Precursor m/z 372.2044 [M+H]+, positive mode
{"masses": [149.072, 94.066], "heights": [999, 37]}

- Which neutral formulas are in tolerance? C11H30ClN9OS (-3.0 ppm), C19H25N5O3 (+3.7 ppm), C19H28ClF2N3 (+8.5 ppm), C18H30ClF4N (-8.5 ppm); 48 CHNOPSFCl formulas within 10 ppm
- Neutral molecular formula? C19H25N5O3
- Which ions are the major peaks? 149.072 C8H9N2O+, 94.066 C6H8N+
- RDBE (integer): 10
- Structure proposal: CN(C)c1ccc(C(=O)N2CCCCC2c2nnc(C3CCCO3)o2)cn1
- What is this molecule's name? N,N-dimethyl-5-(2-{5-[(2R)-oxolan-2-yl]-1,3,4-oxadiazol-2-yl}piperidine-1-carbonyl)pyridin-2-amine
- Instrument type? Bruker timsTOF Pro 2
- Energy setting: 40 eV
- CCS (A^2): 186.6
